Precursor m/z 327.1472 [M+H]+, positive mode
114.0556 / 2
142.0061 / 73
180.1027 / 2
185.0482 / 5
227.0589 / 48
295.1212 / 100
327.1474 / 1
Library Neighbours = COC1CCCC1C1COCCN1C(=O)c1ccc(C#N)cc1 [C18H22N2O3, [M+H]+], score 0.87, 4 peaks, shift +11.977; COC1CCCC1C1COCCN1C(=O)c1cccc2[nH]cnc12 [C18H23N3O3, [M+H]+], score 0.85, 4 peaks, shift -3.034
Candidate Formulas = C16H23ClN2O3 (+0.6 ppm), C9H20ClFN8O2 (+5.4 ppm), C16H26Cl2F2 (+6.0 ppm), C9H17F3N8O2 (-8.4 ppm); 44 CHNOPSFCl formulas within 10 ppm
Formula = C16H23ClN2O3
Fragments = 295.1212 C15H20ClN2O2+, 227.0589 C10H12ClN2O2+, 185.0482 C8H10ClN2O+, 142.0061 C6H5ClNO+
Neutral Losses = CH4O (methanol) to 295.1212
Rdbe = 6
Smiles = C1CC(OC)C(C2COCCN2C(=O)c2cc(Cl)cn2C)C1
Name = 4-(4-chloro-1-methyl-1H-pyrrole-2-carbonyl)-3-(2-methoxycyclopentyl)morpholine
Instrument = Bruker timsTOF Pro 2
Collision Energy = 20 eV
Ccs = 172.0
